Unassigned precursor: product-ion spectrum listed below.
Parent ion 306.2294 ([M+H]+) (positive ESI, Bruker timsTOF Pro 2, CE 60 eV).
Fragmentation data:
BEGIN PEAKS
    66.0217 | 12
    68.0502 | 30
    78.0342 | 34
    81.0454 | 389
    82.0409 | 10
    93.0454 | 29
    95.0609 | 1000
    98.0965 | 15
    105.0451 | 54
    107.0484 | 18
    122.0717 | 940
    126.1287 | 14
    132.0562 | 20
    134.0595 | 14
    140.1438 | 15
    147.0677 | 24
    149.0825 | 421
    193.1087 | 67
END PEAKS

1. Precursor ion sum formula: C16H28N5O+
2. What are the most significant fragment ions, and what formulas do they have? 193.1087 C9H13N4O+, 149.0825 C7H9N4+, 122.0717 C6H8N3+, 95.0609 C5H7N2+, 81.0454 C4H5N2+
3. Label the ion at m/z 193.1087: C9H13N4O+
4. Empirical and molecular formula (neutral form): C16H27N5O
5. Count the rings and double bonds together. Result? 6
6. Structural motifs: amide, tertiary amine, aniline nitrogen, piperidine, pyrimidine
7. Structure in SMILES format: CCC1CCCCN1CCNC(=O)c1cc(C)nc(NC)n1
